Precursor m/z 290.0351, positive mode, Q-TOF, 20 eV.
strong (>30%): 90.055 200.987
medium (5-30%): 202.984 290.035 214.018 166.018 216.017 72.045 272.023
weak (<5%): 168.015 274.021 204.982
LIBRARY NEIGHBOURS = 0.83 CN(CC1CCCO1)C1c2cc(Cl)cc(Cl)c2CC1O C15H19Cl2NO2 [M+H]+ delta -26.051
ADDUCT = [M+H]+
CANDIDATE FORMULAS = C12H13Cl2NO3 (+2.0 ppm), C11H7N5O3S (+3.0 ppm), C7H6F2N7O2P (-3.6 ppm), C14H3F4N3 (+5.2 ppm), C6H14Cl2N5O2P (+5.6 ppm); 50 CHNOPSFCl formulas within 10 ppm
FORMULA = C12H13Cl2NO3
SMILES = CN(C(=O)CO)C1c2cc(Cl)cc(Cl)c2CC1O
